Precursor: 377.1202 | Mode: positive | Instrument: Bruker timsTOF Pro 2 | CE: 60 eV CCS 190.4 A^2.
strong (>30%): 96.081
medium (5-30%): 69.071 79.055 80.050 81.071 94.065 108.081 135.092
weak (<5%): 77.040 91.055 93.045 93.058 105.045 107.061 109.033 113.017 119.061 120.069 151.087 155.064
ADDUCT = [M+H]+
FORMULA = C16H17FN6O2S
NAME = N-[1-(4-fluorophenyl)-1H-1,2,4-triazol-3-yl]-5-methyl-5H,6H,7H,8H-imidazo[1,2-a]pyridine-2-sulfonamide
SMILES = CC1CCCc2nc(S(=O)(=O)Nc3ncn(-c4ccc(F)cc4)n3)cn21
